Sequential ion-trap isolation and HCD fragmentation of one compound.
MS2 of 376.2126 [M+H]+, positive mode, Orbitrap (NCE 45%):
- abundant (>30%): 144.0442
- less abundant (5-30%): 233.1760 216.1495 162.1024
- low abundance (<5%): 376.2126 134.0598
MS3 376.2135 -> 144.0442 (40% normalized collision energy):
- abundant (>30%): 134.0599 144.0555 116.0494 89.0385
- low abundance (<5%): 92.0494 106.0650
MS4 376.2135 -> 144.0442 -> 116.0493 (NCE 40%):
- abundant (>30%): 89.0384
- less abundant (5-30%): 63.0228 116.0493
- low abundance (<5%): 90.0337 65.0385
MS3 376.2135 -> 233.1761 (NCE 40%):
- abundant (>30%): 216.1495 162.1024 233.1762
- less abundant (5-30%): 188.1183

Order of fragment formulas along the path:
C22H26N5O+ -(C13H20N4)-> C9H6NO+ -(CO)-> C8H6N+
C22H26N5O+ -(C9H5NO)-> C13H21N4+
Formula: C22H25N5O
Smiles: O=C(NC1CCN(c2cc3c(nn2)CCCC3)CC1)c1cccc2[nH]ccc12
